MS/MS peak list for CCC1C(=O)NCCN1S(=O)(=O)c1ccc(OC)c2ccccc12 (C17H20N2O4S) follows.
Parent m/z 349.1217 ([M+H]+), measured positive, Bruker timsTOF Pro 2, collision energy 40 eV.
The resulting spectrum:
- big peaks [30-100%]: 157.0653 [C11H9O+],173.0601
- mid-size peaks [5-30%]: 127.0548 [C10H7+],142.0417 [C10H6O+],145.0653 [C10H9O+],163.0541
- small peaks [0-5%]: 70.0659 [C4H8N+],128.0623 [C10H8+],205.0318 [C11H9O2S+],221.0271 [C11H9O3S+]
Collision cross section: 180.1
